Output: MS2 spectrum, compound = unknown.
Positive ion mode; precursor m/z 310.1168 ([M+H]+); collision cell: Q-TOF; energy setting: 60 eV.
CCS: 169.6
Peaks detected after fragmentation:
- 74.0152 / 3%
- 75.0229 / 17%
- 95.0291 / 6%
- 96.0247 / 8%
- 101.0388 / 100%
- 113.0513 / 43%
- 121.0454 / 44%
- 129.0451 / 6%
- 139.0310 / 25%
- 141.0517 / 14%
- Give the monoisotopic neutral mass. 309.1089
- Precursor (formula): C15H15F3N3O+
- Annotate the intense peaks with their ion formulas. 139.0310 C6H4FN2O+; 113.0513 C5H6FN2+; 101.0388 C8H5+; 96.0247 C5H3FN+; 95.0291 C6H4F+; 75.0229 C6H3+
- Note: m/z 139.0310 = C6H4FN2O+
- Proposed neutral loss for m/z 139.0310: C9H11F2N
- Composition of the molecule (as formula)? C15H14F3N3O
- Degree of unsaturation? 9
- Detected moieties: urea; benzene ring; pyridine; aryl fluoride
- Proposed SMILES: c1(F)ccc(F)cc1C(C)N(C)C(=O)Nc1ccncc1F
- What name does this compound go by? 1-[1-(2,5-difluorophenyl)ethyl]-3-(3-fluoropyridin-4-yl)-1-methylurea
